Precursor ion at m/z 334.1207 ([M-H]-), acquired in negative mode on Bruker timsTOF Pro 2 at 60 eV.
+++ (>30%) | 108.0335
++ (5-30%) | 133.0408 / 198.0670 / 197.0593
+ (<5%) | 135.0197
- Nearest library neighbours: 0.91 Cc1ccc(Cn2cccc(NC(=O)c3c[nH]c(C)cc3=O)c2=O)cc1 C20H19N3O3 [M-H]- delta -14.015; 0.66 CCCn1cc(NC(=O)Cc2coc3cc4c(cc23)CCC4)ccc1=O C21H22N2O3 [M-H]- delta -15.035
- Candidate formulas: C14H20F3N3OS (+0.2 ppm), C19H17N3O3 (+2.9 ppm), C11H18F5N3O3 (+3.4 ppm), C10H22N7O2PS (-4.0 ppm), C9H23FN3O7P (+6.6 ppm); 59 CHNOPSFCl formulas within 10 ppm
- Neutral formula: C19H17N3O3
- Substructure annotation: amide; benzene ring; pyridine
- Best-matching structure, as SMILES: Cc1ccc(C(=O)Nc2cccn(Cc3ccccc3)c2=O)c(=O)[nH]1
